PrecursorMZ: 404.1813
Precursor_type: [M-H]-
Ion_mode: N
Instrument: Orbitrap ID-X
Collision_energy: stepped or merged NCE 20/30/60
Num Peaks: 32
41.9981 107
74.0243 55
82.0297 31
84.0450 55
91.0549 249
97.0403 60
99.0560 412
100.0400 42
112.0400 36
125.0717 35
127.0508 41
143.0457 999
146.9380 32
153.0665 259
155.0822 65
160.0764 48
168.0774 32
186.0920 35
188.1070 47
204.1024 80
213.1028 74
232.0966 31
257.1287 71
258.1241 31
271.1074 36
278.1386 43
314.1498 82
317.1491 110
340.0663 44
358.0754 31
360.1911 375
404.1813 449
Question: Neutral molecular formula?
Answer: C20H27N3O6
Question: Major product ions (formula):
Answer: 360.1911 C19H26N3O4-; 317.1491 C17H21N2O4-; 314.1498 C17H20N3O3-; 153.0665 C7H9N2O2-; 143.0457 C5H7N2O3-; 99.0560 C4H7N2O-; 91.0549 C7H7-; 41.9981 CNO-
Question: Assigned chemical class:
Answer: Organic acids and derivatives > Carboxylic acids and derivatives > Amino acids, peptides, and analogues
Question: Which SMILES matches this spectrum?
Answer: c1cccc(CCC(NC(C)C(=O)N2C(=O)N(C)CC2C(=O)O)C(=O)OCC)c1
Question: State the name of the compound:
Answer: imidapril
